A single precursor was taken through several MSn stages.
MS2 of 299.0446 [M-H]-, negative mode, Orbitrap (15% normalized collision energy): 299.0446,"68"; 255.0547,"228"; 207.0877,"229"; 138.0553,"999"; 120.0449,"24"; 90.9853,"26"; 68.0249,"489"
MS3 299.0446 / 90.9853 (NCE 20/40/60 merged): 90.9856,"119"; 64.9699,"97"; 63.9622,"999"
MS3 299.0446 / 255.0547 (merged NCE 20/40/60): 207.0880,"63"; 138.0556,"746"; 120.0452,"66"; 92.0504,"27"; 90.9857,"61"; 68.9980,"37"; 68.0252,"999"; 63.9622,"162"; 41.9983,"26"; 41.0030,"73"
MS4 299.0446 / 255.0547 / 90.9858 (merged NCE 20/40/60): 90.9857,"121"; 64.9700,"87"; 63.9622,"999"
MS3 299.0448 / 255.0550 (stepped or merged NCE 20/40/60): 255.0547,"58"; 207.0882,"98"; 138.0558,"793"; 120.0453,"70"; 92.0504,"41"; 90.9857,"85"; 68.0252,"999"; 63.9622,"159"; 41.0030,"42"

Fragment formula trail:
C10H11N4O5S-, minus C8H8N4O3 gives C2H3O2S-
C10H11N4O5S-, minus CO2 gives C9H11N4O3S-, minus C7H8N4O gives C2H3O2S-
Formula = C10H12N4O5S
Smiles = CC1(Cn2ccnn2)C(C(=O)O)N2C(=O)CC2S1(=O)=O
Name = Tazobactam
